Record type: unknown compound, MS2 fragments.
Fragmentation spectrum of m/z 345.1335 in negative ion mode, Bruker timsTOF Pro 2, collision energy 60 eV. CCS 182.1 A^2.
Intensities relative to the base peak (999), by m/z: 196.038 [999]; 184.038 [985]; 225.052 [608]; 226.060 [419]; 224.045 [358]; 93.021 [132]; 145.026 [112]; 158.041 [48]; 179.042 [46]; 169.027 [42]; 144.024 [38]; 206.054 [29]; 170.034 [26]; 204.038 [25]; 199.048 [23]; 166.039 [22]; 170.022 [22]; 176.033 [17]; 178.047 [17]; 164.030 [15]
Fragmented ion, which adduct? [M-H]-
Computed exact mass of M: 346.1405
Elemental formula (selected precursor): C18H16F3N4-
Determine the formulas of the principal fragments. 226.060 C10H7F3N3-; 224.045 C10H5F3N3-; 184.038 C9H5F3N-; 169.027 C9H4F3-; 145.026 C7H4F3-; 93.021 C3HN4-
Candidate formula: C18H17F3N4
RDBE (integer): 11
Can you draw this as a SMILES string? Cc1ccccc1CNC(c1cccc(C(F)(F)F)c1)c1nnc[nH]1
Title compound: [(2-methylphenyl)methyl][(4H-1,2,4-triazol-3-yl)[3-(trifluoromethyl)phenyl]methyl]amine
